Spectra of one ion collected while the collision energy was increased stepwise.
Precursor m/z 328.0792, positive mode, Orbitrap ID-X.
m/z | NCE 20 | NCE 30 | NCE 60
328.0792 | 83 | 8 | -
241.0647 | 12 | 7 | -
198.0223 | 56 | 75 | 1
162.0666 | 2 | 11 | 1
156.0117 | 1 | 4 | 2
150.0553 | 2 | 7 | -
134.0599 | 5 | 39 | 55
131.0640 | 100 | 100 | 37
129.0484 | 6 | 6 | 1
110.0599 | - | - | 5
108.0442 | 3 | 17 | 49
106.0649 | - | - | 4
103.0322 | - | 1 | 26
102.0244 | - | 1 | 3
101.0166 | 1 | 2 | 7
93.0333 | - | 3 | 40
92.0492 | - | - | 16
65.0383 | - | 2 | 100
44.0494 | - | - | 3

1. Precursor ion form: [M+H]+
2. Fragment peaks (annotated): 241.0647 C10H13N2O3S+; 198.0223 C8H8NO3S+; 134.0599 C8H8NO+; 131.0640 C5H11N2S+; 103.0322 C3H7N2S+; 92.0492 C6H6N+
3. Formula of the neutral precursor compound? C13H17N3O3S2
4. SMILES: C(C)(=O)Nc1ccc(S(=O)(=O)N2CCN=C2SCC)cc1
